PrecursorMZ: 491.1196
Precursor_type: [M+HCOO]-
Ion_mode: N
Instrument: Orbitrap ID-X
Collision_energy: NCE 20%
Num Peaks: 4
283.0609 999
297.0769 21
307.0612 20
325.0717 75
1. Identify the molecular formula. C22H22O10
2. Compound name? Rheochrysin
3. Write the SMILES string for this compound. COc1cc(OC2OC(CO)C(O)C(O)C2O)c2c(c1)C(=O)c1cc(C)cc(O)c1C2=O
4. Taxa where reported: Fallopia multiflora, Dermocybe canaria and others
